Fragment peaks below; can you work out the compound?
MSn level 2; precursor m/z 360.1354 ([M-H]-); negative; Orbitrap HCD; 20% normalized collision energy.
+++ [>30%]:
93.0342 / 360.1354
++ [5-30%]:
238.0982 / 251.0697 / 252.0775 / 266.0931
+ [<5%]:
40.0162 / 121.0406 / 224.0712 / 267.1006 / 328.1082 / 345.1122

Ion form [M-H]-; neutral M computed as 360.1354 + 1.0073 = 361.1427.
Neutral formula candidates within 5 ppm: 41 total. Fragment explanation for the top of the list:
C21H19N3O3 +0.1 ppm, 99%
C11H17F2N9O3 +1.2 ppm, 99%
C13H23N5O5S +1.9 ppm, 99%
C16H20ClN7O +2.5 ppm, 99%
C15H20N7O2P +3.0 ppm, 99%
Tie-break: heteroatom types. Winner C21H19N3O3 (+0.1 ppm, RDBE 14); runner-up C11H17F2N9O3 needs more element kinds.
Candidate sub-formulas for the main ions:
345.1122 C20H15N3O3-, loss of a methyl radical (CH3)
266.0931 C15H12N3O2-, loss of C6H6O
252.0775 C14H10N3O2-, loss of C7H8O
238.0982 C14H12N3O-, loss of C7H6O2
224.0712 C14H10NO2-, loss of C7H8N2O
93.0342 C6H5O-, loss of C15H13N3O2
Fragment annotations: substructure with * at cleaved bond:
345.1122 *Oc1ccc(C=NNC(=O)c2cccnc2)cc1COc1ccccc1
266.0931 *Cc1cc(C=NNC(=O)c2cccnc2)ccc1OC
252.0775 *c1cc(C=NNC(=O)c2cccnc2)ccc1OC
238.0982 *Cc1cc(C=NNC(=O)c2cccnc2)ccc1*
Spectrum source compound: COc1ccc(C=NNC(=O)c2cccnc2)cc1COc1ccccc1, C21H19N3O3.
